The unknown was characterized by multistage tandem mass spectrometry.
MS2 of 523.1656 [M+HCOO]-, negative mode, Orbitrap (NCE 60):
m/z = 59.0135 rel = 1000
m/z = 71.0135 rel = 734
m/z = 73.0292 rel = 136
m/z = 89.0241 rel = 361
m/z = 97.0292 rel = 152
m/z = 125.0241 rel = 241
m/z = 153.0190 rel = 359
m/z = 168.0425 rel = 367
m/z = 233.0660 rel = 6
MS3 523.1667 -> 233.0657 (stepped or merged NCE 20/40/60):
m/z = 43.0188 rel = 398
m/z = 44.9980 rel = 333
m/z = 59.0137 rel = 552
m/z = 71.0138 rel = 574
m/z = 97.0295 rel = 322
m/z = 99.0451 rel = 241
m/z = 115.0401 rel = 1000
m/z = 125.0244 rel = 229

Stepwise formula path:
C21H31O15- -(C12H18O8)-> C9H13O7-
Formula	C20H30O13
Class	Organic oxygen compounds > Organooxygen compounds > Carbohydrates and carbohydrate conjugates
Smiles	COc1c(OC)cc(OC2OC(COC3OCC(O)(CO)C3O)C(O)C(O)C2O)cc1OC
Name	Kelampayoside A
